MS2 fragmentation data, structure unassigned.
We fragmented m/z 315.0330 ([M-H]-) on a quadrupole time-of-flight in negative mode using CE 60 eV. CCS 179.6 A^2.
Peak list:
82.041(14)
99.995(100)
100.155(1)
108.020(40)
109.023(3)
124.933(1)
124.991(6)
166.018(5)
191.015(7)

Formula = C11H13ClN4O3S
Groups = amide; sulfone; pyrazole; aryl chloride
Smiles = CS(=O)(=O)CCn1ccc(NC(=O)c2cc(Cl)c[nH]2)n1
